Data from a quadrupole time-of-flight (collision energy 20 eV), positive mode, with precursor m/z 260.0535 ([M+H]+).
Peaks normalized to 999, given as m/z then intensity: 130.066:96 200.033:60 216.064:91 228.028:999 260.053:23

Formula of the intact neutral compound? C11H8F3NO3. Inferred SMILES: O(c1cccc2[nH]c(C(=O)OC)cc12)C(F)(F)F.
